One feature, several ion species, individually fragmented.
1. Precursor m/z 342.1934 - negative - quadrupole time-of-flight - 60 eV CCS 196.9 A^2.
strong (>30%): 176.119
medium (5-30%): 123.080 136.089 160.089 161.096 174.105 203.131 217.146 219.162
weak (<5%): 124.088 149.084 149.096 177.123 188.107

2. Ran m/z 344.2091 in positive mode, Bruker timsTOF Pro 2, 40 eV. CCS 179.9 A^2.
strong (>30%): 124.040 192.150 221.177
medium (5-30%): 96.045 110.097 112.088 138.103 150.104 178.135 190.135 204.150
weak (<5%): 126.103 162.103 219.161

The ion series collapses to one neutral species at 343.2007 from 342.1934 as [M-H]-, 343.2018 from 344.2091 as [M+H]+.
Q: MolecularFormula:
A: C18H25N5O2
Q: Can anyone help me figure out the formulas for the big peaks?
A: from the [M+H]+ precursor, 221.177 C12H21N4+; 192.150 C11H18N3+; 150.104 C8H12N3+; 124.040 C6H6NO2+; 112.088 C5H10N3+
Q: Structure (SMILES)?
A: Cc1cc(CC(=O)N2CC(c3nc(C(C)C)n[nH]3)C(C3CC3)C2)no1
